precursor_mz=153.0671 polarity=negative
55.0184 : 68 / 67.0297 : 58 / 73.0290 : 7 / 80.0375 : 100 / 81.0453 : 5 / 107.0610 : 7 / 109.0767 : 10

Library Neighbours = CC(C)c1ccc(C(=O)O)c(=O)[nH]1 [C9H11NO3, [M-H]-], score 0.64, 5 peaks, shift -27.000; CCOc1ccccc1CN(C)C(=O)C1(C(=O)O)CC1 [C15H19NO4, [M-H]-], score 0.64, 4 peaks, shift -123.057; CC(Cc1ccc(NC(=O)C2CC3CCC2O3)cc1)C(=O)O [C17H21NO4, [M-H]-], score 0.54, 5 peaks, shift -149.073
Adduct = [M-H]-
Neutral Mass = 154.0742
Formula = C7H10N2O2
Fragments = 109.0767 C6H9N2-, 107.0610 C6H7N2-, 81.0453 C4H5N2-, 80.0375 C4H4N2-, 73.0290 C3H5O2-, 67.0297 C3H3N2-, 55.0184 C3H3O-
Neutral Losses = CO2 (carbon dioxide) to 109.0767; CH2O2 (formic acid (or H2O + CO)) to 107.0610
Class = Organoheterocyclic compounds / Azoles
Smiles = CC(Cc1cnc[nH]1)C(=O)O
Instrument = Orbitrap ID-X
Collision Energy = 60% (normalized)
